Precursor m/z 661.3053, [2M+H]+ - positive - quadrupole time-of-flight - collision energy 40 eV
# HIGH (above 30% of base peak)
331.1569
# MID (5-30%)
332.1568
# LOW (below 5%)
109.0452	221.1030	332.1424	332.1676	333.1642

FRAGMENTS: 331.1569 C17H20FN4O2+; 109.0452 C7H6F+
FORMULA: C17H19FN4O2
RDBE: 10
SMILES: c1(F)ccccc1CNC(=O)Cc1noc(C23CCC2CNC3)n1
